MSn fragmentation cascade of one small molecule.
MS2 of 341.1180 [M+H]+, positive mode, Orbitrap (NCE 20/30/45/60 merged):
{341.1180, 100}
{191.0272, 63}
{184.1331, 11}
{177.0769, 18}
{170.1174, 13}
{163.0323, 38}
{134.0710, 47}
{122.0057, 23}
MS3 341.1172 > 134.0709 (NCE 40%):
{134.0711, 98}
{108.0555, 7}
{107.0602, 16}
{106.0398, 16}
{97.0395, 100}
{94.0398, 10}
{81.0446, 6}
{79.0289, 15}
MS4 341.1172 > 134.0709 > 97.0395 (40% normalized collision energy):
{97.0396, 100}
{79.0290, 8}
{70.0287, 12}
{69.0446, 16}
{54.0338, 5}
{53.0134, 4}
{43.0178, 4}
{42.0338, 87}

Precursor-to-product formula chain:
C16H17N6OS+ -(C9H9N3OS)-> C7H8N3+
{"formula": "C16H16N6OS", "smiles": "Cc1nc(-n2cccc2)sc1C(=O)N1CC(Nc2ncccn2)C1"}
